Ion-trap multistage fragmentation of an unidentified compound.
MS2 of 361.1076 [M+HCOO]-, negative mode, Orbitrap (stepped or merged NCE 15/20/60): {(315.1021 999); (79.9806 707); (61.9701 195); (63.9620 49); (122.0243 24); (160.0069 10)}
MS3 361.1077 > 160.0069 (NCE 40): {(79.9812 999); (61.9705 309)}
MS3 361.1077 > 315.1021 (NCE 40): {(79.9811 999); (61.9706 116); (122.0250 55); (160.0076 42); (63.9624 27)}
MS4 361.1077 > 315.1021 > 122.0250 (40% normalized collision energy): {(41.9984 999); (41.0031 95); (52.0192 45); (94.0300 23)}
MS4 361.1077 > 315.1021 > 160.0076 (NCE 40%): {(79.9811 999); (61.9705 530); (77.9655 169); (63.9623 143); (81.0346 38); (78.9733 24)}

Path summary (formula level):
C14H21N2O7S- -(C9H15NO4)-> C5H6NO3S-
C14H21N2O7S- -(CH2O2)-> C13H19N2O5S- -(C7H15NO3S)-> C6H4NO2-
C14H21N2O7S- -(CH2O2)-> C13H19N2O5S- -(C8H13NO2)-> C5H6NO3S-
Formula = C13H20N2O5S
Smiles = CCC1(NC(=O)c2cc(S(N)(=O)=O)c(C)o2)CCOCC1
